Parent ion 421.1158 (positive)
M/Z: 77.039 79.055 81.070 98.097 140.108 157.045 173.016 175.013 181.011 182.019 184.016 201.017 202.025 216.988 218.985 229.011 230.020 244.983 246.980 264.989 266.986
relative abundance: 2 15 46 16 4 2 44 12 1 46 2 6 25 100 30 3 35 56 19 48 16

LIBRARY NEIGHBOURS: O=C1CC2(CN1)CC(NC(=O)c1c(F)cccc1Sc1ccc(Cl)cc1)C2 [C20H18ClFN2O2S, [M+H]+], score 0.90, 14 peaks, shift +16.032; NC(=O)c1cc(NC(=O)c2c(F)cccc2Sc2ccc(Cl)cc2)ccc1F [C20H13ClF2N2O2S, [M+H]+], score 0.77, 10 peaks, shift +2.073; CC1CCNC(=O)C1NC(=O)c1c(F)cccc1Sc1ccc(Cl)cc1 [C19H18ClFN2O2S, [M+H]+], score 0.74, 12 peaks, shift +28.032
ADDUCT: [M+H]+
NEUTRAL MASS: 420.1075
FORMULA: C21H22ClFN2O2S
FRAGMENTS: 264.989 C13H7ClFOS+, 244.983 C13H6ClOS+, 216.988 C12H6ClS+, 202.025 C12H7FS+, 201.017 C12H6FS+, 140.108 C8H14NO+, 98.097 C6H12N+, 81.070 C6H9+
GROUPS: amide; benzene ring; aryl fluoride; aryl chloride
SMILES: CC(=O)NC1CCC(NC(=O)c2c(F)cccc2Sc2ccc(Cl)cc2)CC1
INSTRUMENT: Bruker timsTOF Pro 2
COLLISION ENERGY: 60 eV
CCS: 202.9
